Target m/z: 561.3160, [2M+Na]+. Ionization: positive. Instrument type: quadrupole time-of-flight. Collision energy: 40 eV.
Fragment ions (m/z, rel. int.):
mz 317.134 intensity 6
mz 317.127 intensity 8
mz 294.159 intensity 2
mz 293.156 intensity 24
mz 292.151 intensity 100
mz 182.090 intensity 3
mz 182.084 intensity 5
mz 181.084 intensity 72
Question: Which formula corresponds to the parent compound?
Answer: C14H23NO4
Question: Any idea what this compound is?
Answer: 1-[2-(cyclohexyloxy)acetyl]piperidine-2-carboxylic acid
Question: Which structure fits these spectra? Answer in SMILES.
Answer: O=C(O)C1CCCCN1C(=O)COC1CCCCC1
